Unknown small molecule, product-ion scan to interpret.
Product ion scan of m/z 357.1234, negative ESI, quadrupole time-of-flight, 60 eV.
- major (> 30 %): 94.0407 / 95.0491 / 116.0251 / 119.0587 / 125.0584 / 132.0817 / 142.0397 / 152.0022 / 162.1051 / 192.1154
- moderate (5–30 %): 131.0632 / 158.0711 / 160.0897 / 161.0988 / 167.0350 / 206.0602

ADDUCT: [M-H]-
FORMULA: C17H19ClN6O
SMILES: COCc1n[nH]c(C2CN(c3ncc(C#N)cc3Cl)CC2C2CC2)n1
